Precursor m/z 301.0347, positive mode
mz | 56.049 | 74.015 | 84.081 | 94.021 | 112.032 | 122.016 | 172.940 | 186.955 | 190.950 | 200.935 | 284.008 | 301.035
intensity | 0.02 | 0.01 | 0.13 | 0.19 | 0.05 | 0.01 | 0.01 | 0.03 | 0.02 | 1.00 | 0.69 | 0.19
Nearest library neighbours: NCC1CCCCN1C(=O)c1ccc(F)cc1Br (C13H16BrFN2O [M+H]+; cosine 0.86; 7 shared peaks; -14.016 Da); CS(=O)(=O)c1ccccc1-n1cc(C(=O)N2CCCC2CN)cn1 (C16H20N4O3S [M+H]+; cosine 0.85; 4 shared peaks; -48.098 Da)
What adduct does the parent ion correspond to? [M+H]+
What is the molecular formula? C12H14BrFN2O
Fragmentation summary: 284.008 C12H12BrFNO+, 200.935 C7H3BrFO+, 94.021 C6H3F+
Proposed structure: NCC1CCCN1C(=O)c1ccc(Br)cc1F
MS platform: Orbitrap ID-X, MSn scans merged into one pseudo-MS2
Energy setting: NCE 20/30/40/60 merged
